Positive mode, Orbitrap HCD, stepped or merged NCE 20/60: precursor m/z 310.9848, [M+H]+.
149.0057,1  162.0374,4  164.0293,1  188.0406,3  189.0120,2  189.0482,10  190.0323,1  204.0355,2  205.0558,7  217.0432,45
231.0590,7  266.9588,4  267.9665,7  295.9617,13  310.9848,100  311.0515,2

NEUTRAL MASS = 309.9775
FORMULA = C12H11BrN2OS
FRAGMENTS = 295.9617 C11H9BrN2OS+; 267.9665 C10H9BrN2S+; 231.0590 C12H11N2OS+; 217.0432 C11H9N2OS+; 189.0482 C10H9N2S+
SMILES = COc1ccc(C2=CSC3=NCCN23)cc1Br
